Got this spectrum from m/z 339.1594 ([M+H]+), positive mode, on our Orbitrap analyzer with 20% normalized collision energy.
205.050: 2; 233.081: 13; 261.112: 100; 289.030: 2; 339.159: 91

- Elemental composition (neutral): C21H22O4
- formula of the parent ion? C21H23O4+
- Which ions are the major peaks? 261.112 C15H17O4+; 233.081 C13H13O4+
- Which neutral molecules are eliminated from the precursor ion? C6H6 (benzene) to 261.112
- Which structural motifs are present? benzene ring
- Propose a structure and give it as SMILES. CCOc1ccc2c(C)c(Cc3ccccc3)c(=O)oc2c1OCC
